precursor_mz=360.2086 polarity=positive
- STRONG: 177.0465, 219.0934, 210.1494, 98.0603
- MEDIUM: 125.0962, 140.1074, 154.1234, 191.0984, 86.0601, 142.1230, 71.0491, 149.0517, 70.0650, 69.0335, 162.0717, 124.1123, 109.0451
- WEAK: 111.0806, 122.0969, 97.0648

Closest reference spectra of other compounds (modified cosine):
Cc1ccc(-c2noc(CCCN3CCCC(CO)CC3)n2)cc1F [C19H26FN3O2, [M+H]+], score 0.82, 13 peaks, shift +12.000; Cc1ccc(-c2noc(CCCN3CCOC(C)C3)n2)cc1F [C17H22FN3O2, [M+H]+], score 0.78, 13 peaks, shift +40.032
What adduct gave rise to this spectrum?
[M+H]+
Possible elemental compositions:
C20H26FN3O2 (+1.2 ppm), C15H27ClFN7 (+3.5 ppm), C12H31ClFN7S (-5.8 ppm), C18H25F4N3 (+8.0 ppm); 40 CHNOPSFCl formulas within 10 ppm
Suggest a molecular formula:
C20H26FN3O2
From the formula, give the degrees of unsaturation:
9
Record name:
1-(1-{3-[3-(3-fluoro-4-methylphenyl)-1,2,4-oxadiazol-5-yl]propyl}piperidin-4-yl)cyclopropan-1-ol
Structure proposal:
Cc1ccc(-c2noc(CCCN3CCC(C4(O)CC4)CC3)n2)cc1F
Instrument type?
Bruker timsTOF Pro 2
Energy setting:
40 eV
Collision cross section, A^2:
182.7
